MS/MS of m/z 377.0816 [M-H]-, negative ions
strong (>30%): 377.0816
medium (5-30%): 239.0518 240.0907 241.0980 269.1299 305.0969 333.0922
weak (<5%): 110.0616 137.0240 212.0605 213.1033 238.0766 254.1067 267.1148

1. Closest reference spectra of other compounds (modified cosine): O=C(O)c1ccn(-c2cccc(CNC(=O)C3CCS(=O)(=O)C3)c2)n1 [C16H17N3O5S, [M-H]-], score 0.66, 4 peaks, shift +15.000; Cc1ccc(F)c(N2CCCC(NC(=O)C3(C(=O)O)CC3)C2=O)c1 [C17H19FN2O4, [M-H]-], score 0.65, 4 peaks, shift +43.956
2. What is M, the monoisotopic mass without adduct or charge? 378.0886
3. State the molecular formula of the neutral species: C17H18N2O6S
4. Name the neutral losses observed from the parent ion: CO2 (carbon dioxide) to 333.0922
5. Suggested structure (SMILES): Cc1oc(CNC(=O)c2ccc(N3CCCS3(=O)=O)cc2)cc1C(=O)O
6. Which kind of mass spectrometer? Bruker timsTOF Pro 2
7. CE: 20 eV
8. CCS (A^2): 178.5
